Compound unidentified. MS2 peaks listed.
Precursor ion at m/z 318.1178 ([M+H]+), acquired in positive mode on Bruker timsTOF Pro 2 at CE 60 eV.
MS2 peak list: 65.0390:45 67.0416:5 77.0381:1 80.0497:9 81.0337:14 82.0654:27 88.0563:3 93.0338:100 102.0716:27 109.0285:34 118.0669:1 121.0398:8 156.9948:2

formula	C14H20FNO4S
groups	alcohol, sulfonamide, benzene ring, pyrrolidine
smiles	CC(C)Oc1ccc(S(=O)(=O)N2CC(F)CC2CO)cc1
